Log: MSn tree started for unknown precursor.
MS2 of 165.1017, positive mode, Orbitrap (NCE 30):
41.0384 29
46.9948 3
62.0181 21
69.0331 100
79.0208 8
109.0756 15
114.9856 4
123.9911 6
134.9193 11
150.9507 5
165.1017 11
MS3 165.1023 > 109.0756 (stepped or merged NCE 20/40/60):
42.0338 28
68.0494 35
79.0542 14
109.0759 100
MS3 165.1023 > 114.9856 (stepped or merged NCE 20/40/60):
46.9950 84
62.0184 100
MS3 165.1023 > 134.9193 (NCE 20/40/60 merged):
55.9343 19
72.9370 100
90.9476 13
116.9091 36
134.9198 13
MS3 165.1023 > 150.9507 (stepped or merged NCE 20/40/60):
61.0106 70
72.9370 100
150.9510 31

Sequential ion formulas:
C9H13N2O+ -(C3H4O)-> C6H9N2+
{"adduct": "[M+H-H2O]+", "formula": "C9H14N2O2", "smiles": "Cc1cc(C)n(CC(C)C(=O)O)n1"}
